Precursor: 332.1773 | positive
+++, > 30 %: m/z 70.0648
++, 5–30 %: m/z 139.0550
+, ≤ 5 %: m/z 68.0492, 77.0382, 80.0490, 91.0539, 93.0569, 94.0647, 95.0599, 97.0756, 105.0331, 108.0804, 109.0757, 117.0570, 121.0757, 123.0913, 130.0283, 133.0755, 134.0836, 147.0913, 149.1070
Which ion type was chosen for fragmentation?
[M+H]+
Formula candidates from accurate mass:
C10H24ClF2N7O (+0.4 ppm), C18H22FN3O2 (+1.3 ppm), C13H25F4N3S (-1.5 ppm), C15H26ClF4N (+3.1 ppm), C8H23F2N9OS (-4.3 ppm); 18 CHNOPSFCl formulas within 5 ppm
Formula:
C18H22FN3O2
Can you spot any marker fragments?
70.0648 = pyrrolinium (proline/pyrrolidine immonium)
Structure, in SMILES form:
COc1ccc(CC(=O)N2CCCC2c2c(C)n[nH]c2C)cc1F
Instrument:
Orbitrap ID-X
Energy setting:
60% (normalized)
